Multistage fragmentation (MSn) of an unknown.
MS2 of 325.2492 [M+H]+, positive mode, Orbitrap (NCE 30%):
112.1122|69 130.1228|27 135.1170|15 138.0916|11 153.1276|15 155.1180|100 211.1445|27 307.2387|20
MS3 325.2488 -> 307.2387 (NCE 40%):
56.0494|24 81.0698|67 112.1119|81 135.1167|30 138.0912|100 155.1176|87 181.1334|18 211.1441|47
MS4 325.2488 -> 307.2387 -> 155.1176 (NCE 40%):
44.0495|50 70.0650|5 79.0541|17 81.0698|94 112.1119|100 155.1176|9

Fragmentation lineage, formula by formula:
C18H33N2O3+ -(H2O)-> C18H31N2O2+ -(C10H16O)-> C8H15N2O+
What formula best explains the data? C18H32N2O3. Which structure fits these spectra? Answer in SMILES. C(N(C)C(=O)NC1CCOC2(CCCCC2)C1)C1(O)CCCC1.
